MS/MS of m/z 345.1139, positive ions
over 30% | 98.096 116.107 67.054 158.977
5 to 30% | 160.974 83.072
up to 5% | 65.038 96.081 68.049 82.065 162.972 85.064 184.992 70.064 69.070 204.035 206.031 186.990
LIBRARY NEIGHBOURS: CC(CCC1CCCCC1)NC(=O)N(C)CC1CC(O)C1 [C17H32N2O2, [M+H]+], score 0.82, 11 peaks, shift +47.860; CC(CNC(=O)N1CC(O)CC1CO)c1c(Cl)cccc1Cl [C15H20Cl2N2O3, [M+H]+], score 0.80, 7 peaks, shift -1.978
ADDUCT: [M+H]+
FORMULA: C16H22Cl2N2O2
SMILES: CN(CC1CC(O)C1)C(=O)NCCCc1ccc(Cl)cc1Cl
NAME: 1-[3-(2,4-dichlorophenyl)propyl]-3-[(3-hydroxycyclobutyl)methyl]-3-methylurea
INSTRUMENT: Bruker timsTOF Pro 2
COLLISION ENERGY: 40 eV
CCS: 175.3
